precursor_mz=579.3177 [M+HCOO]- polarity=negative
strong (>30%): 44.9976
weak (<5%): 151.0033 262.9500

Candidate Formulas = C30H46O8 (+0.4 ppm), C21H46ClF3N8S (-2.2 ppm), C24H48F2O10 (-3.8 ppm), C32H38N8 (-4.6 ppm); 85 CHNOPSFCl formulas within 5 ppm
Formula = C30H46O8
Class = Lipids and lipid-like molecules / Steroids and steroid derivatives
Smiles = COC1CC(OC2CCC3(C)C4CCC5(C)C(C6=CC(=O)OC6)CCC5(O)C4CCC3(O)C2)OC(C)C1O
Name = Periplocymarin
Main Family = Apocynaceae
Instrument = Orbitrap ID-X
Collision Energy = NCE 60
